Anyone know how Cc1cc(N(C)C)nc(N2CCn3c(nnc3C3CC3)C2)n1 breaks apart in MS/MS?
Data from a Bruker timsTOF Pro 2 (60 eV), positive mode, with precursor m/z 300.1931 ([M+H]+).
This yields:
68.050 [31]
95.061 [51] <C5H7N2+>
107.061 [81] <C6H7N2+>
109.076 [52]
119.060 [25] <C7H7N2+>
136.087 [100] <C7H10N3+>
177.114 [72] <C9H13N4+>
179.130 [65] <C9H15N4+>
CCS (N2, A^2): 174.6
